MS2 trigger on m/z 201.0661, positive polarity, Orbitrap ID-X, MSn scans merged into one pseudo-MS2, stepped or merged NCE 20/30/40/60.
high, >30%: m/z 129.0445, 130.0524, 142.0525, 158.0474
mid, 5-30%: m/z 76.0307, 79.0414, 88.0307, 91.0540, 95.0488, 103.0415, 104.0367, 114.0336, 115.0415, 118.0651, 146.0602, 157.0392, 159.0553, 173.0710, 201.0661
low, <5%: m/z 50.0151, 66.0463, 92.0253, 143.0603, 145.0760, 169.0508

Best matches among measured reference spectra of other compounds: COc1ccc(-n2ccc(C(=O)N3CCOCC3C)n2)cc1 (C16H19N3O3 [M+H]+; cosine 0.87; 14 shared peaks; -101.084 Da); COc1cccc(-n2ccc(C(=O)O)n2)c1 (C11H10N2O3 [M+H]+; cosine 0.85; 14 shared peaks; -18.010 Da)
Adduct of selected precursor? [M+H-H2O]+
What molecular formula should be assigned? C11H10N2O3
Determine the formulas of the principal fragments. 158.0474 C9H6N2O+; 142.0525 C9H6N2+; 130.0524 C8H6N2+
SMILES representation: COc1ccc(-n2ccc(C(=O)O)n2)cc1
